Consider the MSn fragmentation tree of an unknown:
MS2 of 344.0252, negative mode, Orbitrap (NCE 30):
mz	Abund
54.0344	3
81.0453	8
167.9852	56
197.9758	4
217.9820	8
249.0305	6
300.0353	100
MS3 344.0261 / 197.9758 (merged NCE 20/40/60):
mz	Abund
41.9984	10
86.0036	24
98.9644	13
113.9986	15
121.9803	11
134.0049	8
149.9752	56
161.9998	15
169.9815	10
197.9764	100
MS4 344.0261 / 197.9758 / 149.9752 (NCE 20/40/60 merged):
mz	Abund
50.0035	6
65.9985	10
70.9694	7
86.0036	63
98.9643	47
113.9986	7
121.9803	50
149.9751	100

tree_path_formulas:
C13H9ClF2N3O4-, minus C5H7FN2O2 gives C8H2ClFNO2-, minus CHFO gives C7HClNO-
How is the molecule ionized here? [M-H]-
Top-ranked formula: C13H10ClF2N3O4
Translate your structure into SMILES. Cn1ncc(C(=O)O)c1C(=O)Nc1ccc(OC(F)F)c(Cl)c1
